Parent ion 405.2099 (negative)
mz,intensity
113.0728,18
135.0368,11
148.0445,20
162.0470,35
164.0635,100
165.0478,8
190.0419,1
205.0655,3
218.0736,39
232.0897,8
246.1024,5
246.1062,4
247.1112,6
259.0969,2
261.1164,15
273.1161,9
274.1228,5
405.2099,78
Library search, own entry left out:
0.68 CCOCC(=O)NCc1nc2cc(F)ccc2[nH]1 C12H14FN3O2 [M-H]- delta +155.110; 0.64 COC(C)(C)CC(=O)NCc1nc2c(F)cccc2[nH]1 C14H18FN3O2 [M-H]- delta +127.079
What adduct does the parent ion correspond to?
[M-H]-
Formulas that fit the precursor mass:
C24H27FN4O (+0.7 ppm), C12H33ClFN8O2P (+8.6 ppm), C20H31N4O3P (+9.4 ppm); 78 CHNOPSFCl formulas within 10 ppm
So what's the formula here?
C24H27FN4O
PRECURSOR_FORMULA:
C24H26FN4O-
Elucidated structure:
O=C(NCc1nc2cc(F)ccc2[nH]1)C1CCN(CC2CCCc3ccccc32)C1
MS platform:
Bruker timsTOF Pro 2
Collision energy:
40 eV
Collision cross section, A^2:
202.7
